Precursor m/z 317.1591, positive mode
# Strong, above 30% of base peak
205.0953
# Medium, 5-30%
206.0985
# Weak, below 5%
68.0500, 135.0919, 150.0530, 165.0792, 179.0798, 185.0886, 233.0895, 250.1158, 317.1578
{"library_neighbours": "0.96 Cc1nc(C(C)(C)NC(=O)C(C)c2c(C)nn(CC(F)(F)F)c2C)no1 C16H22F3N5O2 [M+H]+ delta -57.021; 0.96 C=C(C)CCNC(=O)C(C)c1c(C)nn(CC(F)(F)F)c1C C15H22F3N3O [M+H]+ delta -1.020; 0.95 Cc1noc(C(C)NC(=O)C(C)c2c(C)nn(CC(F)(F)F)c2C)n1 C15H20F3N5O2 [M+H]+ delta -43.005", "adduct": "[M+H]+", "neutral_mass": "316.1511", "formula": "C14H19F3N4O", "precursor_ion": "C14H20F3N4O+", "fragments": "205.0953 C9H12F3N2+", "groups": "amide; nitrile; pyrazole; trifluoromethyl", "smiles": "Cc1nn(CC(F)(F)F)c(C)c1C(C)C(=O)NC(C)CC#N", "instrument": "Bruker timsTOF Pro 2", "collision_energy": "40 eV", "ccs": "166.3"}
